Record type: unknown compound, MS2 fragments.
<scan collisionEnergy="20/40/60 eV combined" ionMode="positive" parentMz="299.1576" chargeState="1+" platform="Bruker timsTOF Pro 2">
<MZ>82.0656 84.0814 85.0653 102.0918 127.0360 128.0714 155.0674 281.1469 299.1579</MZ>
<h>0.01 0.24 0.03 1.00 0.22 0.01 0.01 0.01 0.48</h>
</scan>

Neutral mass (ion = [M+H]+): 299.1576 - 1.0073 = 298.1503 Da.
formula_candidates=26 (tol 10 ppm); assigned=C15H20F2N2O2; error=+3.5 ppm; rdbe=6
MS2 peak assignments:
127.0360 C7H5F2+, loss of C8H16N2O2
102.0918 C5H12NO+, loss of C10H9F2NO
84.0814 C5H10N+, loss of C10H11F2NO2
Substructure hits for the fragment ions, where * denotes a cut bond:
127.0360 *C(*)c1ccc(F)cc1F
102.0918 *N1CCCC1CO
84.0814 *CC1CCCN1*
Everything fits (2S)-N-[2-(2,4-difluorophenyl)propyl]-2-(hydroxymethyl)pyrrolidine-1-carboxamide, C15H20F2N2O2, SMILES CC(CNC(=O)N1CCCC1CO)c1ccc(F)cc1F.
